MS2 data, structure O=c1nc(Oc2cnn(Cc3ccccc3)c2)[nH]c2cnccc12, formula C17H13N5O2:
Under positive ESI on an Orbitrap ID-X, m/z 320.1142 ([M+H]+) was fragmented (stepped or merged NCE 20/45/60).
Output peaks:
Dominant, 30-100%	91.0540 [C7H7+]	121.0396	320.1145 [C17H14N5O2+]
Intermediate, 5-30%	78.0337	120.0318	164.0457 [C7H6N3O2+]	277.1091
Minor, 0-5%	65.0385	80.0368 [C4H4N2+]	92.0368	108.0318	229.0600 [C10H7N5O2+]
